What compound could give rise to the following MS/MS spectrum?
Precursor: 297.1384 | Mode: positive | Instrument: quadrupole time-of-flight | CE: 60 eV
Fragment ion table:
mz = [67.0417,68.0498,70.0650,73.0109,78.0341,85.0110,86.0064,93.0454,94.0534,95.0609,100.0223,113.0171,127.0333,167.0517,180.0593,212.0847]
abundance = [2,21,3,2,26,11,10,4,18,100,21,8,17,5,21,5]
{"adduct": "[M+H]+", "fragments": "212.0847 C9H14N3OS+; 180.0593 C8H10N3S+; 127.0333 C5H7N2S+; 113.0171 C4H5N2S+; 95.0609 C5H7N2+; 94.0534 C5H6N2+; 78.0341 C5H4N+; 68.0498 C4H6N+", "diagnostic_ions": "70.0650 = pyrrolinium (proline/pyrrolidine immonium)", "formula": "C13H20N4O2S", "smiles": "COCCc1nsc(N2CCCC2C(=O)NC2CC2)n1"}
